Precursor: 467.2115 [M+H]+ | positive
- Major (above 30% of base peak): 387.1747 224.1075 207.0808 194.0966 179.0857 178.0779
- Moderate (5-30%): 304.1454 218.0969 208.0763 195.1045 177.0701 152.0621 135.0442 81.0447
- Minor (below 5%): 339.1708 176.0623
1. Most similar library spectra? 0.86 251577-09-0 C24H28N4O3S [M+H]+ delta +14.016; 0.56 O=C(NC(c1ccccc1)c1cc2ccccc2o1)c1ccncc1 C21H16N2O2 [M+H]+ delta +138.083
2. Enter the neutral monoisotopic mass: 466.2039
3. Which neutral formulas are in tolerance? C25H30N4O3S (+0.8 ppm), C20H34O12 (-1.7 ppm), C19H38ClF2O6P (-4.4 ppm); 116 CHNOPSFCl formulas within 5 ppm
4. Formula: C25H30N4O3S
5. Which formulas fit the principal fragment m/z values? 224.1075 C15H14NO+, 207.0808 C15H11O+, 194.0966 C14H12N+, 179.0857 C14H11+, 178.0779 C14H10+
6. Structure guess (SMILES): Cc1ccccc1-c1cc(CNCc2cnc[nH]2)ccc1C(=O)NC(CCSC)C(=O)OC
7. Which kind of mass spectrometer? Orbitrap ID-X, MSn scans merged into one pseudo-MS2
8. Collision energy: NCE 15/20/40/60 merged
